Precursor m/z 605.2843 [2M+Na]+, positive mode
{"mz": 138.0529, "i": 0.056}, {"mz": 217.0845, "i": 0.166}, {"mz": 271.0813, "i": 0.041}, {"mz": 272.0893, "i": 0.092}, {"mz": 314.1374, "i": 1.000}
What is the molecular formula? C16H21NO4. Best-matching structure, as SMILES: CC(C)Oc1ccccc1CC(=O)N1CCCC1C(=O)O. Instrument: Bruker timsTOF Pro 2. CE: 60 eV. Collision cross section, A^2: 227.6.
